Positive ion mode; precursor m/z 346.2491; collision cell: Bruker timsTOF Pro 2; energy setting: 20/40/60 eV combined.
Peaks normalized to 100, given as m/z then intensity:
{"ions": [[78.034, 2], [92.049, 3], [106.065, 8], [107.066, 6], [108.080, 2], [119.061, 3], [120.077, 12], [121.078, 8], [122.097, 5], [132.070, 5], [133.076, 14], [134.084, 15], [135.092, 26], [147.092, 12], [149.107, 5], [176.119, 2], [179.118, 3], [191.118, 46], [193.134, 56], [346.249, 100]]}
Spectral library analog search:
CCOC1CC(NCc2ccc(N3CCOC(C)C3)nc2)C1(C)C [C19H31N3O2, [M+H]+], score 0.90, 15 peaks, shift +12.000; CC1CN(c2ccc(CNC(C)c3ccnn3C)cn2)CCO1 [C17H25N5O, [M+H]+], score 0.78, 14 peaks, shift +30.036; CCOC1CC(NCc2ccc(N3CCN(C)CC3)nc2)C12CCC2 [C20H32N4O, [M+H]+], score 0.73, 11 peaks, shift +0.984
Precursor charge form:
[M+H]+
Formula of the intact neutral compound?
C20H31N3O2
Which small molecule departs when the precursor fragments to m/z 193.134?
C9H15NO
Deduced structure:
CCOC1CC(NCc2ccc(N3CCOC(C)C3)nc2)C12CCC2
